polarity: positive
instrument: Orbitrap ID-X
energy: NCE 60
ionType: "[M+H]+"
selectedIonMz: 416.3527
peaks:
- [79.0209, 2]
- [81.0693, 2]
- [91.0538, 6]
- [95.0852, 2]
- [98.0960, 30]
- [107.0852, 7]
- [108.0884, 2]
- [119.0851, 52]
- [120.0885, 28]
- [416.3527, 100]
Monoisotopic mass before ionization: 415.3450. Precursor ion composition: C27H46NO2+. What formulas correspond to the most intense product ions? 119.0851 C9H11+, 107.0852 C8H11+, 98.0960 C6H12N+. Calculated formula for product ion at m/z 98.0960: C6H12N+. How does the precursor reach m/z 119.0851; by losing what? C18H35NO2. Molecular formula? C27H45NO2. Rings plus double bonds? 6. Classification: Lipids and lipid-like molecules > Steroids and steroid derivatives > Steroidal alkaloids. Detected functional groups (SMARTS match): alcohol; tertiary amine; piperidine. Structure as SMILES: CC1CCC2C(C)C3CCC4C(CC5C4CC(O)C4CC(O)CCC45C)C3CN2C1. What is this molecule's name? Hupehenine.
